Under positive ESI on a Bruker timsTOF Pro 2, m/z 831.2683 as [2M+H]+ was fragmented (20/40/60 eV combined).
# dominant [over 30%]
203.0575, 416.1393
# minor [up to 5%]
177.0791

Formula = C19H21N5O4S
Groups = amide; sulfone; benzene ring; pyrazole
Smiles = O=c1ccc(-n2ncc(C(=O)NC(CC)CS(=O)(=O)c3ccccc3)c2C)n[nH]1
